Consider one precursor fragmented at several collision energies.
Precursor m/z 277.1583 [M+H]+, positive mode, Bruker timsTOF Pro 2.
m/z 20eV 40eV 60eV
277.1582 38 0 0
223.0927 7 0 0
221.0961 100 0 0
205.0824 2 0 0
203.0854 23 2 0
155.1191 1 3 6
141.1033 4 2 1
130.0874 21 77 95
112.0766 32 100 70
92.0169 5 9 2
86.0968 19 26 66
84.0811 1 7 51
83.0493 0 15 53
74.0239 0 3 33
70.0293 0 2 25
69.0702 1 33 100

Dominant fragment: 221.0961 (C8H17N2O3S+) at low energy, 69.0702 (C5H9+) at high energy.
Fragments: 221.0961 C8H17N2O3S+, 203.0854 C8H15N2O2S+, 112.0766 C6H10NO+, 86.0968 C5H12N+, 84.0811 C5H10N+, 83.0493 C5H7O+, 70.0293 C3H4NO+, 69.0702 C5H9+
Formula: C12H24N2O3S
Smiles: O=C(NCCS(=O)(=O)C(C)(C)C)N1CCC(C)C1
